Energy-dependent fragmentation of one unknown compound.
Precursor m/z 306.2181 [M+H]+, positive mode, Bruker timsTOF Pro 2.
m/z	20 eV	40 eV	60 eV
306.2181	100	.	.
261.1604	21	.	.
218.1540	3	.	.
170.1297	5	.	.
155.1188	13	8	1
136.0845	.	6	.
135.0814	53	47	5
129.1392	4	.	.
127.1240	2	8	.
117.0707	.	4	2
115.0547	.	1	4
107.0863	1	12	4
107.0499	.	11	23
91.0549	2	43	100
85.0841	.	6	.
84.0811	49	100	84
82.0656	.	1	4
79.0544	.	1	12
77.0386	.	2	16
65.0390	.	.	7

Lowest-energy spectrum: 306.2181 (C17H28N3O2+) on top. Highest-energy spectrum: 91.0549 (C7H7+) on top.
Question: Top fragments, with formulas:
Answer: 261.1604 C15H21N2O2+; 155.1188 C8H15N2O+; 135.0814 C9H11O+; 107.0863 C8H11+; 107.0499 C7H7O+; 91.0549 C7H7+; 84.0811 C5H10N+; 79.0544 C6H7+
Question: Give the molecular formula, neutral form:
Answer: C17H27N3O2
Question: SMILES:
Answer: CCOc1ccccc1CNC(=O)N1CCCC(N(C)C)C1
